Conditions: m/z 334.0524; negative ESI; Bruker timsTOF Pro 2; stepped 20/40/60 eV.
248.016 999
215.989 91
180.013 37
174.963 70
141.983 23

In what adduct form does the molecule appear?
[M-H]-
Neutral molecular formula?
C13H18ClNO5S
Compound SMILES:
CCN(CC(C)C(=O)O)S(=O)(=O)c1ccc(Cl)cc1OC
